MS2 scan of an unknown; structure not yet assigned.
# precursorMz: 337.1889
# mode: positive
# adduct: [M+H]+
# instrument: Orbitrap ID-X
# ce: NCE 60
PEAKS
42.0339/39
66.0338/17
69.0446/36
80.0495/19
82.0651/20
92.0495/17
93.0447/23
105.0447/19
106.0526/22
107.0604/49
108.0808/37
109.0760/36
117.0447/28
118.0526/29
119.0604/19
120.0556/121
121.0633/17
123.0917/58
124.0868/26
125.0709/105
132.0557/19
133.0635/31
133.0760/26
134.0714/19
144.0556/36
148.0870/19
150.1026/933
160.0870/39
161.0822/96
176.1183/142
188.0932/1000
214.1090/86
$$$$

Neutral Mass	336.1811
Precursor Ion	C17H21N8+
Fragments	188.0932 C9H10N5+, 176.1183 C10H14N3+, 161.0822 C8H9N4+, 150.1026 C8H12N3+, 120.0556 C6H6N3+
Formula	C17H20N8
Rdbe	12
Groups	aniline nitrogen; piperazine; pyrazole; pyrimidine
Smiles	Cc1cc(C)nc(N2CCN(c3ccc(-n4cccn4)nn3)CC2)n1
